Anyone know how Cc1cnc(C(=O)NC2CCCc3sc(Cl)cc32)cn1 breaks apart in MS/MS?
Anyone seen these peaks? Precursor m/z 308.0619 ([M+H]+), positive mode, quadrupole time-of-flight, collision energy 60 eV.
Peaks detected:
strong (>30%): 95.0611 [C5H7N2+]
medium (5-30%): 91.0549 93.0455 [C5H5N2+] 134.0194 [C8H6S+] 135.0273 [C8H7S+] 136.0350 [C8H8S+] 138.0673 171.0038 [C8H8ClS+] 186.0154 [C8H9ClNS+]
weak (<5%): 83.0616 130.9731 [C5H4ClS+] 150.0383 [C8H8NS+]
Collision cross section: 181.8
